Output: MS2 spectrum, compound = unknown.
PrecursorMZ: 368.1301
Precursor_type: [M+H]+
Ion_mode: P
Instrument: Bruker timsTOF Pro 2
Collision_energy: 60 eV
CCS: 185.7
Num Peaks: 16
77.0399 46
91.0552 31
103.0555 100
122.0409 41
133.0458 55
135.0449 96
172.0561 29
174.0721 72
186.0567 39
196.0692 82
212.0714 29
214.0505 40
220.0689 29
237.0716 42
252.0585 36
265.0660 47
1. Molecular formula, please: C21H18FNO4
2. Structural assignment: COCCN1C(=O)c2oc3ccc(C)cc3c(=O)c2C1c1ccc(F)cc1
3. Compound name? 1-(4-fluorophenyl)-2-(2-methoxyethyl)-7-methyl-1H,2H,3H,9H-chromeno[2,3-c]pyrrole-3,9-dione
